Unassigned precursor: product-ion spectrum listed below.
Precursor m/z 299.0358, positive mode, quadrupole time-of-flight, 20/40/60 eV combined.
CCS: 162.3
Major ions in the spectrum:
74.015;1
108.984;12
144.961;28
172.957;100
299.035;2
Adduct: [M+H]+
Neutral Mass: 298.0276
Fragments: 172.957 C7H3Cl2O+; 144.961 C6H3Cl2+; 108.984 C6H2Cl+
Formula: C13H12Cl2N2O2
Smiles: o1nc(CN(C)C(=O)c2ccc(Cl)cc2Cl)cc1C
